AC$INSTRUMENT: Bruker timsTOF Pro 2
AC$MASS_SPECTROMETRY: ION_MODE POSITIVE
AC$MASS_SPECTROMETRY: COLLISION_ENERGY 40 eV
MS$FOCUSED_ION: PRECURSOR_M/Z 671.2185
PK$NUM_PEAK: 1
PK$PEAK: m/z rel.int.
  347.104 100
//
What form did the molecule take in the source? [2M+Na]+. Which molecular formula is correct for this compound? C15H20N2O4S.
